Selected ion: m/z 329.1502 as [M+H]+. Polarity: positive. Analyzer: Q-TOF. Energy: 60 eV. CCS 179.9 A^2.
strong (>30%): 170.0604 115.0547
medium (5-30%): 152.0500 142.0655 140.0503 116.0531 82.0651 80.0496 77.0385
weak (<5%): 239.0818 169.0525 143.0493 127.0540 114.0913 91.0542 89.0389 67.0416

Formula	C18H20N2O4
Smiles	COC1CC(CO)N(C(=O)c2cc(Oc3ccccc3)ccn2)C1
